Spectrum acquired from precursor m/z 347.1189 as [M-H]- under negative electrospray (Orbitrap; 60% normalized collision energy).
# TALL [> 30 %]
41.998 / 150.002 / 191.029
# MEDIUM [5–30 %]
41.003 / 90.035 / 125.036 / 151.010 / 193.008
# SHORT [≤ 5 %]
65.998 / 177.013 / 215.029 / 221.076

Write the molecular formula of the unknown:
C16H20N4O3S
SMILES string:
Cc1cc(C(=O)Nc2sc3c(c2C(N)=O)CCN(C(C)C)C3)no1
